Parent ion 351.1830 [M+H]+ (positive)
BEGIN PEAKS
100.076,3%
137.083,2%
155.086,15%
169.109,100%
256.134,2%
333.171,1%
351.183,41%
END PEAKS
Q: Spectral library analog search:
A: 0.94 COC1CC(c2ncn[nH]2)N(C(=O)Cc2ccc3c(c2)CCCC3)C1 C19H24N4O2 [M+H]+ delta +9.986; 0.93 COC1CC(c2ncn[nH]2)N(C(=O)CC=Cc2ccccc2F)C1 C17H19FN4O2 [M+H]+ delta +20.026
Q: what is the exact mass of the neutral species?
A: 350.1743
Q: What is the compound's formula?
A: C20H22N4O2
Q: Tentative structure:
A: COC1CC(c2ncn[nH]2)N(C(=O)C(C)c2ccc3ccccc3c2)C1
Q: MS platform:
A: Bruker timsTOF Pro 2
Q: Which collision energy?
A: 20 eV
